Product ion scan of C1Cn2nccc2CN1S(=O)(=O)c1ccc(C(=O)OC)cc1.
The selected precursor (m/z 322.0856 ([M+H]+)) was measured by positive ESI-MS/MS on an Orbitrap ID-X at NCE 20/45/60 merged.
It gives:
- low (<5%): 199.0059,226.0978
- mid (5-30%): 81.0444,94.0522,95.0482,95.0600,96.0678,103.0175,105.0331,122.0710,123.0788,135.0438,153.0544,163.0500,308.0701
- high (>30%): 322.0856
